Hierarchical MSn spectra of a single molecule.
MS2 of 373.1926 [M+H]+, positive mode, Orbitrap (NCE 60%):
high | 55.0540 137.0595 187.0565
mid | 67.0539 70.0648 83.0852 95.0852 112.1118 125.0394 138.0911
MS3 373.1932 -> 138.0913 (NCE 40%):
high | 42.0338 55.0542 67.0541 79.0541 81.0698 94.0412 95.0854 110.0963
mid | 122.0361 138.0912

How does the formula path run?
C18H27F2N2O4+ -(C10H15F2NO3)-> C8H12NO+
{"formula": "C18H26F2N2O4", "smiles": "C1CN(C(=O)NCc2ccc(OC)c(OC(F)F)c2)CCC(C)(OC)C1"}
